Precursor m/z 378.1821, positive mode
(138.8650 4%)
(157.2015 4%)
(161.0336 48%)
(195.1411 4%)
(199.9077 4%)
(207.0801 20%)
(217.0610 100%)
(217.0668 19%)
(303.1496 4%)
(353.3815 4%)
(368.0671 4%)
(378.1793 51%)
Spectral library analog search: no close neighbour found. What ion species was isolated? [M+H-NH3]+. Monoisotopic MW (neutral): 394.2005. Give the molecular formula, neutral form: C22H26N4O3. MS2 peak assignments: 217.0610 C11H9N2O3+; 161.0336 C8H5N2O2+. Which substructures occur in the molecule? amide, primary amine, benzene ring, pyrimidine. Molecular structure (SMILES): CCn1c(=O)[nH]c2cc(C(=O)NCC(N)c3ccc(C(C)C)cc3)ccc2c1=O. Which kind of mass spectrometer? Bruker timsTOF Pro 2. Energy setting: stepped 20/40/60 eV. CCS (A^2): 214.1.
